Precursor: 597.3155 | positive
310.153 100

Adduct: [2M+Na]+
Formula: C16H21N3O2
Fragments: 310.153 C16H21N3NaO2+
Instrument: Bruker timsTOF Pro 2
Collision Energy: 20 eV
Ccs: 246.5
